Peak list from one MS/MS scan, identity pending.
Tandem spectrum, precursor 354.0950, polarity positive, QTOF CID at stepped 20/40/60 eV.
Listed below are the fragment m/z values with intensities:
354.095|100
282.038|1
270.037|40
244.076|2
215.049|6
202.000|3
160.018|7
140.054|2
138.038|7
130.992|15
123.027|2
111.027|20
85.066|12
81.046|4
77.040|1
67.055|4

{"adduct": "[M+H]+", "formula": "C15H19N3O3S2", "groups": "sulfonamide; thiophene; pyrazole", "smiles": "O=S(=O)(c1cnn(C2CCOCC2)c1)N1CCc2sccc2C1"}
